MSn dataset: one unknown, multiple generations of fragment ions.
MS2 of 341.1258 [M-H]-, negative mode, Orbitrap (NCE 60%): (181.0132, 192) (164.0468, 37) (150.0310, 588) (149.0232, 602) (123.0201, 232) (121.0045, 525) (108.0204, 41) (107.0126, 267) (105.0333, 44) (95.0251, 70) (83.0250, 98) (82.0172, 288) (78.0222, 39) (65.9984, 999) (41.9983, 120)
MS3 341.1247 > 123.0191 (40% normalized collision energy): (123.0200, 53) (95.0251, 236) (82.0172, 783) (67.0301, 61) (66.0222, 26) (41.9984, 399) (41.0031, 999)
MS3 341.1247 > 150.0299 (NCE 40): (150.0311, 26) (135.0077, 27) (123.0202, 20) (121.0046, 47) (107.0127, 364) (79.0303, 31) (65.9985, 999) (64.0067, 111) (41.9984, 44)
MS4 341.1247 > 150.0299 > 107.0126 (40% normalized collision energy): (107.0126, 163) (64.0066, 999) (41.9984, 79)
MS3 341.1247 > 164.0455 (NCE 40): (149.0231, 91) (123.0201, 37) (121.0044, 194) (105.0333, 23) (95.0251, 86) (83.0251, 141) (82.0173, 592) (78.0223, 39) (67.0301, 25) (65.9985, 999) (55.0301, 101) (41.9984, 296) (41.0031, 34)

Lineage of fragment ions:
C17H17N4O4- -(C11H13NO2)-> C6H4N3O2- -(C2H3O)-> C4HN3O-
C17H17N4O4- -(C10H11NO2)-> C7H6N3O2-
Q: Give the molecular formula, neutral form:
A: C17H18N4O4
Q: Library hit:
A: N-[(4-ETHOXYPHENYL)METHYL]-2-{3-METHYL-4-OXO-4H,5H-[1,2]OXAZOLO[5,4-D]PYRIMIDIN-5-YL}ACETAMIDE
Q: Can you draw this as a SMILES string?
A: CCOc1ccc(CNC(=O)Cn2cnc3onc(C)c3c2=O)cc1
